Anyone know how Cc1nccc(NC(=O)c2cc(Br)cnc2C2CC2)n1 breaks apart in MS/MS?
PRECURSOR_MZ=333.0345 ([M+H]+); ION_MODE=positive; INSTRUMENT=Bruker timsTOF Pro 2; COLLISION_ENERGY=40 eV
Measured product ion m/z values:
|Product m/z|INTENSITY [%]|label|
|---:|---:|---:|
|117.058|100|C8H7N+|
|223.971|88|C9H7BrNO+|
|145.053|49||
|195.976|46|C8H7BrN+|
|111.057|11||
|194.968|10|C8H6BrN+|
|274.993|8|C11H8BrN4+|
|116.050|5|C8H6N+|
|90.047|5||
|333.035|3|C14H14BrN4O+|
|89.039|2||
